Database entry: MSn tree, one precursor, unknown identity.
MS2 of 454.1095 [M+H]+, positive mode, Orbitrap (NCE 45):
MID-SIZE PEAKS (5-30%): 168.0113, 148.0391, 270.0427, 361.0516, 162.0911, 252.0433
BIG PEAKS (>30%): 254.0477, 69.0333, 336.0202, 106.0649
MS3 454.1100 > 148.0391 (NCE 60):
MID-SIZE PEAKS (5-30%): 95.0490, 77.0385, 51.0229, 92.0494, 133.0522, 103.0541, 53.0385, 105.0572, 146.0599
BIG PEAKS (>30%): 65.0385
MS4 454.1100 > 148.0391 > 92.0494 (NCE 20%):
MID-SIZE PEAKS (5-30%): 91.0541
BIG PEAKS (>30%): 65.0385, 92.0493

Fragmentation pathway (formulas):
C19H24N3O6S2+ -(C11H18N2O4S2)-> C8H6NO2+ -(C2O2)-> C6H6N+
- Predicted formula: C19H23N3O6S2
- Putative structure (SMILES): COc1ccc(N2C(=O)C(C)CS2(=O)=O)cc1S(=O)(=O)N(C)CCc1ccncc1
